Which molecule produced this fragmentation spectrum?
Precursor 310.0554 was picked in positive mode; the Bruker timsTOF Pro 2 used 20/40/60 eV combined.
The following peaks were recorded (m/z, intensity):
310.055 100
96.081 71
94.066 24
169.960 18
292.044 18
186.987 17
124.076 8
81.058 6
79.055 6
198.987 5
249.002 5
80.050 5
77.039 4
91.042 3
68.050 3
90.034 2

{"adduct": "[M+H]+", "neutral_mass": "309.0477", "fragments": "169.960 C6H5BrN+, 96.081 C6H10N+, 94.066 C6H8N+", "formula": "C13H16BrN3O", "groups": "amide, secondary amine, pyridine, pyrrolidine, aryl bromide", "smiles": "O=C(NCc1ncccc1Br)C12CCC1CNC2"}
